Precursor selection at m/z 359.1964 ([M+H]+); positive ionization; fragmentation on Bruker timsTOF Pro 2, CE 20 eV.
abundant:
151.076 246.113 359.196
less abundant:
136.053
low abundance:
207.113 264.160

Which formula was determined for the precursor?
C20H27N2O4+
State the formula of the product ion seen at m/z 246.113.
C14H16NO3+
Q: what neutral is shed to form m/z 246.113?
C6H11NO
Empirical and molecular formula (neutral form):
C20H26N2O4
Functional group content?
methoxy; tertiary amine; benzene ring; pyridine; pyrrolidine
Structure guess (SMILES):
COc1cccc(CN2CC(OC)CC2COc2cccnc2)c1OC
Name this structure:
3-{[(2S,4R)-1-[(2,3-dimethoxyphenyl)methyl]-4-methoxypyrrolidin-2-yl]methoxy}pyridine
